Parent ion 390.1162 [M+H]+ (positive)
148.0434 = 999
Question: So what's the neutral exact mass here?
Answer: 389.1079
Question: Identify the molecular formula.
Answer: C15H23N3O5S2
Question: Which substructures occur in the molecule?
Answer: amide; sulfone; tertiary amine; sulfonamide; benzene ring
Question: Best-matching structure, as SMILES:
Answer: Cc1ccc(NC(=O)CN2CCS(=O)(=O)CC2)cc1S(=O)(=O)N(C)C
Question: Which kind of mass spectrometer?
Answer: Bruker timsTOF Pro 2
Question: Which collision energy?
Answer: 40 eV
Question: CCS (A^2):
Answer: 194.1
